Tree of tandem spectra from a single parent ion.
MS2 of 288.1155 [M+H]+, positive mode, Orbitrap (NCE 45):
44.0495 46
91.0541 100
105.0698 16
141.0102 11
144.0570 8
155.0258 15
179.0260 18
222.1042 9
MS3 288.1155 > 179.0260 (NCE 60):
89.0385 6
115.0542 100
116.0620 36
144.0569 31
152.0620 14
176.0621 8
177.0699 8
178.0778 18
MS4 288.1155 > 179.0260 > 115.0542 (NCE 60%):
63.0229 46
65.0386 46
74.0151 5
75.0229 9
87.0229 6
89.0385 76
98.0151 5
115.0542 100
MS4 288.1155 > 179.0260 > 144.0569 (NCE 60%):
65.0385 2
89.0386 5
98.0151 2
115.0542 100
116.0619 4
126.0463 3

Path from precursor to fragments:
C17H19ClNO+ -(C7H11N)-> C10H8ClO+ -(CHClO)-> C9H7+
C17H19ClNO+ -(C7H11N)-> C10H8ClO+ -(Cl)-> C10H8O+
From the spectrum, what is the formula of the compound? C17H18ClNO. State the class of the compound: Benzazepines. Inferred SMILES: CN1CCc2cc(Cl)c(O)cc2C(c2ccccc2)C1. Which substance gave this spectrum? UNII-UGT5535REQ.
